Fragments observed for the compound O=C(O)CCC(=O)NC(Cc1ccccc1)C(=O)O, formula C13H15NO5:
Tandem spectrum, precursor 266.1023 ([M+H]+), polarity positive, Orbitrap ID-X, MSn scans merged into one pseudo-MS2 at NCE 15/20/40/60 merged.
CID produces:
<5%: [93.0697 [C7H9+],266.1022 [C13H16NO5+]]
5-30%: [51.0229 [C4H3+],55.0177 [C3H3O+],73.0281 [C3H5O2+],79.0540 [C6H7+],91.0541 [C7H7+],95.0490,101.0232 [C4H5O3+],174.0914 [C11H12NO+],184.0757 [C12H10NO+],220.0970 [C12H14NO3+],230.0813 [C13H12NO3+],248.0917 [C13H14NO4+]]
>30%: [77.0385 [C6H5+],103.0541 [C8H7+],120.0807 [C8H10N+],166.0864 [C9H12NO2+],202.0863 [C12H12NO2+]]
